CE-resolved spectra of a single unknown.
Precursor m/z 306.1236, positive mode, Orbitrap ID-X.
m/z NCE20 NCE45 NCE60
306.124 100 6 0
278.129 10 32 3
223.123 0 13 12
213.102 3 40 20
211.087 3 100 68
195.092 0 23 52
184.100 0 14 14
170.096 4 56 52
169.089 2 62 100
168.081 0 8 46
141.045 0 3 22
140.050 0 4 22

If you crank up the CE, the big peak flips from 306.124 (C18H16N3O2+) to 169.089 (C12H11N+).
By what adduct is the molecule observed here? [M+H]+
Which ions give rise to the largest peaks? 278.129 C17H16N3O+; 213.102 C13H13N2O+; 211.087 C13H11N2O+; 195.092 C13H11N2+; 184.100 C12H12N2+; 170.096 C12H12N+; 169.089 C12H11N+; 168.081 C12H10N+
What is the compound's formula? C18H15N3O2
Molecular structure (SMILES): O=C(NN=Cc1ccoc1)c1cc(C2CC2)nc2ccccc12
